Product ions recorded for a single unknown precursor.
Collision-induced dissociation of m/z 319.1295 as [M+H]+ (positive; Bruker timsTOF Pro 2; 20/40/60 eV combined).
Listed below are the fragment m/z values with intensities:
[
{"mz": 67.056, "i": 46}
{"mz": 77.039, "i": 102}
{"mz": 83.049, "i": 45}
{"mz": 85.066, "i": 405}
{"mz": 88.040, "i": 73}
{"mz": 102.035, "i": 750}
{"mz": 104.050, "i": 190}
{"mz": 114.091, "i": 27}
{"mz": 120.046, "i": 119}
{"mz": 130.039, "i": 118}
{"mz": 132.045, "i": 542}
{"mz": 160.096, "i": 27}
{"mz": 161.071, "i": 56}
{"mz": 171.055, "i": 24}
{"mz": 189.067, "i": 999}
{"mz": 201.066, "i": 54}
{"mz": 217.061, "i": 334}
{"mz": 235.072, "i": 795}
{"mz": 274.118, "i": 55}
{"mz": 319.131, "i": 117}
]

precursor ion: C16H19N2O5+
diagnostic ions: 77.039 = phenyl
formula: C16H18N2O5
smiles: N#Cc1ccc(OCC(=O)N(CC(=O)O)C2CCOCC2)cc1
